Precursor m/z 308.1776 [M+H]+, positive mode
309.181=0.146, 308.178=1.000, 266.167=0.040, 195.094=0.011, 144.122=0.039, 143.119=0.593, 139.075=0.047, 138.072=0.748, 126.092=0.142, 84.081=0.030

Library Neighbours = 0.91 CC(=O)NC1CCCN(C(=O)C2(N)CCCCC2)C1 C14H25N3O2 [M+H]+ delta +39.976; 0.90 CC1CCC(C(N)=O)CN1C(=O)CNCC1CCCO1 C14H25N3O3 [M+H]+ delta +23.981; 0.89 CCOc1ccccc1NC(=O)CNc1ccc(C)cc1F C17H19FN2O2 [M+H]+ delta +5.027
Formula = C16H22FN3O2
Diagnostic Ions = 84.081 = tetrahydropyridinium (piperidine type)
Name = N-(1-acetylpiperidin-4-yl)-2-[(2-fluoro-3-methylphenyl)amino]acetamide
Smiles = C(=O)(CNc1cccc(C)c1F)NC1CCN(C(C)=O)CC1
Instrument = Bruker timsTOF Pro 2
Collision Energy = 20 eV
Ccs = 169.0
